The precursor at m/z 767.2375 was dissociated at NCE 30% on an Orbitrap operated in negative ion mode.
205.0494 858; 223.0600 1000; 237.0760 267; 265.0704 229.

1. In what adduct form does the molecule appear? [M-H]-
2. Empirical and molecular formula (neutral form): C35H44O19
3. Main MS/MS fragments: 265.0704 C13H13O6-; 237.0760 C12H13O5-; 223.0600 C11H11O5-; 205.0494 C11H9O4-
4. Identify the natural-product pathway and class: Shikimates and Phenylpropanoids > Lignans
5. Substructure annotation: ester; phenol; alcohol; methoxy; glycoside; benzene ring
6. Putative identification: Tenuifoliside C
7. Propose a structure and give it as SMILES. COc1cc(C=CC(=O)OCC2OC(OC3(CO)OC(CO)C(O)C3OC(=O)C=Cc3cc(OC)c(OC)c(OC)c3)C(O)C(O)C2O)cc(OC)c1O
8. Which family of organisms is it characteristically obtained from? Polygalaceae
